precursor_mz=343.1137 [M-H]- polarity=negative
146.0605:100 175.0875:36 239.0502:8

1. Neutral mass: 344.1195
2. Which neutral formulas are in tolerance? C17H23Cl2FN2 (-3.6 ppm), C18H20N2O3S (+4.4 ppm), C10H24N4O5S2 (+6.3 ppm); 77 CHNOPSFCl formulas within 10 ppm
3. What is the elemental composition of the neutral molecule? C18H20N2O3S
4. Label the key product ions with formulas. 175.0875 C10H11N2O-, 146.0605 C9H8NO-
5. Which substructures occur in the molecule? sulfonamide; benzene ring
6. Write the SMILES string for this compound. Cc1cccc2oc(CCNS(=O)(=O)CCc3ccccc3)nc12
7. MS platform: Bruker timsTOF Pro 2
8. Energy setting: 20 eV
9. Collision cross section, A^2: 190.8
